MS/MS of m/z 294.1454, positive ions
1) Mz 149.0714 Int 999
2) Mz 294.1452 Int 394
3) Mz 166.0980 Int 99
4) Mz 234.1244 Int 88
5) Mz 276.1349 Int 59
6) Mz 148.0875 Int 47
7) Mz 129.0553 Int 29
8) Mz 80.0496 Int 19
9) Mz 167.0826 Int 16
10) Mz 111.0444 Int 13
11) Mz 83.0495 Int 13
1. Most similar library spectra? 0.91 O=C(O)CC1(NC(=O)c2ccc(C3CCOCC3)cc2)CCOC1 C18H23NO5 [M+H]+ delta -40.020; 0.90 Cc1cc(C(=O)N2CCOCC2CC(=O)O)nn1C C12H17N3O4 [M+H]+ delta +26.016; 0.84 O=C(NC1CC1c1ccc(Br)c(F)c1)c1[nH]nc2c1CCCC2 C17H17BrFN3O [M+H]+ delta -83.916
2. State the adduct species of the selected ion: [M+H]+
3. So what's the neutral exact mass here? 293.1376
4. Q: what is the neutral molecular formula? C14H19N3O4
5. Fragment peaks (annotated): 276.1349 C14H18N3O3+; 234.1244 C12H16N3O2+; 166.0980 C8H12N3O+; 149.0714 C8H9N2O+; 148.0875 C8H10N3+
6. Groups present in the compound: carboxylic acid, amide, pyrazole
7. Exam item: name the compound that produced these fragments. 2-[3-(5-cyclopropyl-1-methyl-1H-pyrazole-3-amido)oxolan-3-yl]acetic acid
8. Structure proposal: Cn1nc(C(=O)NC2(CC(=O)O)CCOC2)cc1C1CC1
9. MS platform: Bruker timsTOF Pro 2
10. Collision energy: 20/40/60 eV combined
11. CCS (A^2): 168.0
